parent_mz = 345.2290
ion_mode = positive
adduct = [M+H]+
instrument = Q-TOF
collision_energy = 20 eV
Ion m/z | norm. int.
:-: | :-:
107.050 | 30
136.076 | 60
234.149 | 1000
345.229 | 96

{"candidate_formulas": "C19H28N4O2 (+1.4 ppm), C9H29FN10OS (-3.9 ppm), C14H28F4N4O (+5.2 ppm), C12H25FN10O (+5.9 ppm); 24 CHNOPSFCl formulas within 10 ppm", "formula": "C19H28N4O2", "groups": "phenol, alcohol, tertiary amine, benzene ring", "smiles": "CCn1c(C)nnc1CN(Cc1cccc(O)c1)C1CCC(O)CC1"}
